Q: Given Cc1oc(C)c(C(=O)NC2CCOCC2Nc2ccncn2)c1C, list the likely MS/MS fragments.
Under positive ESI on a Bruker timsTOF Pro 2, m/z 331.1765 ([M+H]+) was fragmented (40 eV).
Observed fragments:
mz,intensity,formula
83.0496,45,C5H7O+
95.0500,60,C6H7O+
96.0564,114,C4H6N3+
108.0564,113,C5H6N3+
109.0658,46,C7H9O+
122.0727,32,C6H8N3+
137.0608,999,C8H9O2+
148.0874,38,C8H10N3+
150.0672,60,C7H8N3O+
178.0982,193,C9H12N3O+
195.1247,20,C9H15N4O+
